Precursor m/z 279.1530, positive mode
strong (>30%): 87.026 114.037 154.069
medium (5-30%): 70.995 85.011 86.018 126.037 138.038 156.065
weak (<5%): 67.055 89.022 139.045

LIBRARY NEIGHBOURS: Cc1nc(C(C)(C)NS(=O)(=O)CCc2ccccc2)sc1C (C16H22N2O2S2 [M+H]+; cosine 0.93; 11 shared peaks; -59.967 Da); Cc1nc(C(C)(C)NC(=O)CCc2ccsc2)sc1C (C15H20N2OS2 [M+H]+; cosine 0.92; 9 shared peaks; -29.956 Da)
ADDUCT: [M+H]+
NEUTRAL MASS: 278.1453
FORMULA: C15H22N2OS
FRAGMENTS: 154.069 C8H12NS+; 139.045 C7H9NS+; 138.038 C7H8NS+; 114.037 C5H8NS+; 67.055 C5H7+
GROUPS: amide; thiazole
SMILES: Cc1nc(C(C)(C)NC(=O)CC2C=CCC2)sc1C
INSTRUMENT: Bruker timsTOF Pro 2
COLLISION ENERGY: 60 eV
CCS: 165.2
